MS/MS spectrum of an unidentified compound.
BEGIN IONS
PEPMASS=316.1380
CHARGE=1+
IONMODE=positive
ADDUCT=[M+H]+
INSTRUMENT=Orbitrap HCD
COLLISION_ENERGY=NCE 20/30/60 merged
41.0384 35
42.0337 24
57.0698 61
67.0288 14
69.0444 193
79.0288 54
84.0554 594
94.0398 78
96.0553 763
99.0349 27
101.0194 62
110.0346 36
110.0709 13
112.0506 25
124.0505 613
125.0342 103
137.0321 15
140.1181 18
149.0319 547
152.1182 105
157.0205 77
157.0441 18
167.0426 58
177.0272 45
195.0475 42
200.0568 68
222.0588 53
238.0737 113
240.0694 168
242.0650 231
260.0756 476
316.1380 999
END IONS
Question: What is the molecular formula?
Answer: C13H16F3N5O
Question: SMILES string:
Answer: CCCCn1nccc1NC(=O)Cn1ccc(C(F)(F)F)n1
